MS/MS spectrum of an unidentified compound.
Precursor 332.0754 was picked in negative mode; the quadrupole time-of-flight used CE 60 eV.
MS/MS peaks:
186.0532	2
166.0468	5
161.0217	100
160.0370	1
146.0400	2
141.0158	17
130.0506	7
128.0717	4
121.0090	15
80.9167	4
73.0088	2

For [M-H]- the neutral molecule weighs 332.0754 + 1.0073 = 333.0827.
Elemental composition C14H14F3NO5 (+0.8 ppm, RDBE 7), picked from 76 formulas within 10 ppm.
Fragments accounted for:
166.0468 C9H6F2N-, loss of C5H7FO5
161.0217 C7H4F3O-, loss of C7H9NO4
141.0158 C7H3F2O-, loss of C7H10FNO4
130.0506 C5H8NO3-, loss of C9H5F3O2
121.0090 C7H2FO-, loss of C7H11F2NO4
Interpreted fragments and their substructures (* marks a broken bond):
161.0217 *Oc1ccc(C(F)(F)F)cc1
130.0506 *N1CCOC(C(=O)O)C1
Pretty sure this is O=C(O)C1CN(C(=O)COc2ccc(C(F)(F)F)cc2)CCO1 - formula checks out as C14H14F3NO5.
